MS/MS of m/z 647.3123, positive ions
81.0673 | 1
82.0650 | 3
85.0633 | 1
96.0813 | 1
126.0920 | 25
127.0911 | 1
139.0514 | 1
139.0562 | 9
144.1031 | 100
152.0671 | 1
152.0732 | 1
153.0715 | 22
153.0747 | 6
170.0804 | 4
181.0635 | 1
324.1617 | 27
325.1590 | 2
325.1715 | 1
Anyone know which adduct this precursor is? [2M+H]+
Which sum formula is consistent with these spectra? C17H22FNO4
SMILES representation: COc1cccc(CCC(=O)N2CCC(CC(=O)O)CC2)c1F
Assigned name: 2-{1-[3-(2-fluoro-3-methoxyphenyl)propanoyl]piperidin-4-yl}acetic acid
Which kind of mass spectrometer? Bruker timsTOF Pro 2
Energy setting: 60 eV
CCS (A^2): 252.4
